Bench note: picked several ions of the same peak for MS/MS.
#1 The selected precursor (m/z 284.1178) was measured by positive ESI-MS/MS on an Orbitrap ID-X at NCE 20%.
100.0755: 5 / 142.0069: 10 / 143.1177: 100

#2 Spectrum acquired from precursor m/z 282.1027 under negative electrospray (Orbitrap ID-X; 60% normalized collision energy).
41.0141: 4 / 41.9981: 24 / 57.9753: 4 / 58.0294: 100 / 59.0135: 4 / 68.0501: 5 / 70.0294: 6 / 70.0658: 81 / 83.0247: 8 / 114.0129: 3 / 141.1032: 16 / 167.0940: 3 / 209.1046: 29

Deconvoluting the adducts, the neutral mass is 283.1105 from 284.1178 as [M+H]+, 283.1100 from 282.1027 as [M-H]-.
FORMULA	C11H17N5O2S
FRAGMENTS	from the [M+H]+ precursor, 143.1177 C7H15N2O+; 142.0069 C4H4N3OS+; 100.0755 C5H10NO+
SMILES	CC(=O)N1CCCN(C(=O)Nc2nnc(C)s2)CC1
